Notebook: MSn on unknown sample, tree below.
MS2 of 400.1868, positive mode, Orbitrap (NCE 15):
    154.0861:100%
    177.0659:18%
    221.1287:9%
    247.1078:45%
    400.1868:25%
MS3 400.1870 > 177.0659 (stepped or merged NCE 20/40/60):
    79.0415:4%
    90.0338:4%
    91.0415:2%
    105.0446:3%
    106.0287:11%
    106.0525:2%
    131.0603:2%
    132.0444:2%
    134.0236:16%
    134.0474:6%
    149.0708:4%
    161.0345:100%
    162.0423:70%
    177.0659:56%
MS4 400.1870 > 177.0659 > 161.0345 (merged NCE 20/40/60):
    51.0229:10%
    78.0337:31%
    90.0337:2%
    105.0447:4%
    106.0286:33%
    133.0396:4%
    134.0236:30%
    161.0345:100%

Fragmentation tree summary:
C21H26N3O5+ -(C12H17NO3)-> C9H9N2O2+ -(CH4)-> C8H5N2O2+
Q: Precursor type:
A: [M+H]+
Q: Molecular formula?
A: C21H25N3O5
Q: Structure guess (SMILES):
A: COc1cccc(NC(=O)Nc2ccc3c(c2)N(C)C(=O)C(C)(C)CO3)c1OC
